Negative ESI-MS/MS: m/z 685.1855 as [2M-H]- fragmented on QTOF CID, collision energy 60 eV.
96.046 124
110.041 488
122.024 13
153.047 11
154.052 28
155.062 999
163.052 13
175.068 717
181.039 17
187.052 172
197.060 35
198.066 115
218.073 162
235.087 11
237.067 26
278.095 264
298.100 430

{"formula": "C17H14FN3O4", "precursor_ion": "C34H27F2N6O8-", "fragments": "298.100 C16H13FN3O2-, 175.068 C10H8FN2-, 155.062 C10H7N2-", "groups": "carboxylic acid; amide; benzene ring; furan; pyrazole; aryl fluoride", "smiles": "Cc1c(C(=O)NCc2ccc(C(=O)O)o2)cnn1-c1ccccc1F"}
